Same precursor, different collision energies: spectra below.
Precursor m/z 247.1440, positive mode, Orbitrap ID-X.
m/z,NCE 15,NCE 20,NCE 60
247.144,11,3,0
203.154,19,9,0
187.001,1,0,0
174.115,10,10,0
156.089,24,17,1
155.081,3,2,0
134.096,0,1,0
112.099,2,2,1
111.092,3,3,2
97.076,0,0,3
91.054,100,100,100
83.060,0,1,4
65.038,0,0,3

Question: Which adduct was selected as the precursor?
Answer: [M+H]+
Question: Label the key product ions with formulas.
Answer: 203.154 C13H19N2+; 156.089 C7H12N2O2+; 91.054 C7H7+
Question: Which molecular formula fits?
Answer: C14H18N2O2
Question: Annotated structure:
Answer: O=C(OCc1ccccc1)N1CCNC2(CC2)C1
